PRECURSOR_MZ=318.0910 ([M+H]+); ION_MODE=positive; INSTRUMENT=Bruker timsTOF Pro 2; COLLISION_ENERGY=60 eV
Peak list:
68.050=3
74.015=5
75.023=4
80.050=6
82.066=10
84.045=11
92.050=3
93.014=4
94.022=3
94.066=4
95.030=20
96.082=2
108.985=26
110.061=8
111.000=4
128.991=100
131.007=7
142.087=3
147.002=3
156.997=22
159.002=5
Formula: C14H17ClFNO4
Smiles: COC1CC(CO)N(C(=O)COc2ccc(F)c(Cl)c2)C1
